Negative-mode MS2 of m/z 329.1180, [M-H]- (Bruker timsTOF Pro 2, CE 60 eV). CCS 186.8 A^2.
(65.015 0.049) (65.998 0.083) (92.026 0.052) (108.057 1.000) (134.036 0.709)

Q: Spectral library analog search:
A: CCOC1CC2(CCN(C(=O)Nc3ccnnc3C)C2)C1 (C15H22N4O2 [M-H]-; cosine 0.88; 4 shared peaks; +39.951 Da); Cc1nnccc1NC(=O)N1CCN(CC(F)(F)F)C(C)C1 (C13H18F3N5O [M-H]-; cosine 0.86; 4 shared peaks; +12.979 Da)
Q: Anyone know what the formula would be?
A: C17H19ClN4O
Q: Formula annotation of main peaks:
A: 134.036 C6H4N3O-, 108.057 C5H6N3-, 92.026 C4H2N3-, 65.998 C3NO-, 65.015 C3HN2-
Q: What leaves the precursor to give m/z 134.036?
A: C11H14ClN
Q: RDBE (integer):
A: 10
Q: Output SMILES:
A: c1(C)nnccc1NC(=O)N1CCC(c2cccc(Cl)c2)CC1
